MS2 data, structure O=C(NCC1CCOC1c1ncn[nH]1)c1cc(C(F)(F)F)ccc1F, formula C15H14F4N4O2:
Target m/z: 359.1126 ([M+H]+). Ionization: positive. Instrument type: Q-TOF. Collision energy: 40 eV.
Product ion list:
ABUNDANT: 122.072 [C6H8N3+] 191.012 [C8H3F4O+]. LESS ABUNDANT: 95.061 110.072 [C5H8N3+] 124.087 [C6H10N3+] 134.072 140.082 [C6H10N3O+] 152.082 [C7H10N3O+].
